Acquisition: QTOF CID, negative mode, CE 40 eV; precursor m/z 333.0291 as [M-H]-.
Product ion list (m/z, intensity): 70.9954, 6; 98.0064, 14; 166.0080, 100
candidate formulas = C14H11FN4OS2 (+1.6 ppm), C17H10F3O2P (-2.0 ppm), C14H11F4O3P (-5.4 ppm), C15H20Cl2S2 (-5.9 ppm), C12H15ClN2O5S (-7.9 ppm); 109 CHNOPSFCl formulas within 10 ppm
formula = C14H11FN4OS2
smiles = c1(NC(=O)c2scnc2C)nnc(Cc2cccc(F)c2)s1
name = N-{5-[(3-fluorophenyl)methyl]-1,3,4-thiadiazol-2-yl}-4-methyl-1,3-thiazole-5-carboxamide
